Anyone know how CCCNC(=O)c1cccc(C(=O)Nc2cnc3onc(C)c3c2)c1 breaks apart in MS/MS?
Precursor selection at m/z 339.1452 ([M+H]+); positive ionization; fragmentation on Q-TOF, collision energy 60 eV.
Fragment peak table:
{92.050, 100.0} {156.046, 93.8} {128.050, 84.5} {184.040, 67.2} {120.045, 61.8} {75.023, 57.6} {103.018, 53.4} {76.031, 45.1} {104.026, 36.2} {130.031, 35.2} {77.039, 32.3} {155.061, 30.4}
Collision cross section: 194.7
